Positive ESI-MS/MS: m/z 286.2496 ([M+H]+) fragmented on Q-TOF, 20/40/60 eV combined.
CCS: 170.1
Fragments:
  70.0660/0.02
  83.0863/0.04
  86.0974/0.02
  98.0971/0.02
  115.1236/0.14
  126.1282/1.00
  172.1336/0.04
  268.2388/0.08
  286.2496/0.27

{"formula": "C15H31N3O2", "rdbe": "2", "smiles": "CC1CCC(C)N1C(C)C(=O)NCC(C)(O)CN(C)C"}
